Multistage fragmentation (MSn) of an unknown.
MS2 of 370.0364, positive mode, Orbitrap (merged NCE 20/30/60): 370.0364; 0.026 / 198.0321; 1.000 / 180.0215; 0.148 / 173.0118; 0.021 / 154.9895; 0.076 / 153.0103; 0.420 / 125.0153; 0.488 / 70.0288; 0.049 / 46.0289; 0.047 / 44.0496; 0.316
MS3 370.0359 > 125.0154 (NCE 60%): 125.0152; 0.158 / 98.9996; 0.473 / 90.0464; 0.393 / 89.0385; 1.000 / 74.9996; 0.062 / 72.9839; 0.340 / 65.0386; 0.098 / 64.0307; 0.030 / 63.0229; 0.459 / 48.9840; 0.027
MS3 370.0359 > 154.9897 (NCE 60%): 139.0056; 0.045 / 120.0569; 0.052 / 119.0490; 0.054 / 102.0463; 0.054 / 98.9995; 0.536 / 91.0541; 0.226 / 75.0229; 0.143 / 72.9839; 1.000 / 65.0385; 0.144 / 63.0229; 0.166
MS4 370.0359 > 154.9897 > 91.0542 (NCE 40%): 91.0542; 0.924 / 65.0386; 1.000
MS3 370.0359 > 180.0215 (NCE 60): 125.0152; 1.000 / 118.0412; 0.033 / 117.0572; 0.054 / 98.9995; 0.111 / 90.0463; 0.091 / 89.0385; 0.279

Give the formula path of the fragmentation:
C15H14Cl2N3O4+ -(C8H8ClN3O4)-> C7H6Cl+
C15H14Cl2N3O4+ -(C8H10ClN3O2)-> C7H4ClO2+
C15H14Cl2N3O4+ -(C6H7ClN2O3)-> C9H7ClNO+
Adduct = [M+H]+
Formula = C15H13Cl2N3O4
Smiles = NCCOc1ccc(Cl)cc1C(=O)Nc1ccc([N+](=O)[O-])cc1Cl
